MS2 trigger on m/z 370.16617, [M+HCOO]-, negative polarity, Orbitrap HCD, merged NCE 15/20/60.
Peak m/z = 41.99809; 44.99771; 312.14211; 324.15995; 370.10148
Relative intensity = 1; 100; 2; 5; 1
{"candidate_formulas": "C11H25FN5O3P (+0.2 ppm), C20H23NO3 (+0.5 ppm), C13H29ClN3O2P (-1.9 ppm), C15H26F3NOS (-2.3 ppm), C14H24N5O2P (+3.7 ppm); 15 CHNOPSFCl formulas within 5 ppm", "formula": "C20H23NO3", "fragments": "324.15995 C20H22NO3-", "neutral_losses": "CH2O2 (formic acid from the adduct) to 324.15995", "smiles": "CCc1ccc(CCNC(=O)c2ccc(C3(O)COC3)cc2)cc1"}
